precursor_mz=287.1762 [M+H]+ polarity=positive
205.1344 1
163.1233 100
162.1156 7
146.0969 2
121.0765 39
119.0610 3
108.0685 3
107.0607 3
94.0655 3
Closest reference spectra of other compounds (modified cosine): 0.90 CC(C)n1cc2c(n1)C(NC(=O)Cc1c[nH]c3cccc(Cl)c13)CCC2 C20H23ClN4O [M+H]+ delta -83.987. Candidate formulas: C8H24FN6O2P (+2.4 ppm), C17H22N2O2 (+2.8 ppm), C7H23FN8OS (-3.6 ppm), C10H19FN8O (+8.2 ppm), C12H20F2N6 (-9.9 ppm); 17 CHNOPSFCl formulas within 10 ppm. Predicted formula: C17H22N2O2. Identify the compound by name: 1-(5-cyclobutanecarbonyl-3-methyl-2,3,4,5-tetrahydro-1H-1,5-benzodiazepin-1-yl)ethan-1-one. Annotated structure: C1C(C)CN(C(C)=O)c2ccccc2N1C(=O)C1CCC1. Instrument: Bruker timsTOF Pro 2. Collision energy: 40 eV. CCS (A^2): 162.6.
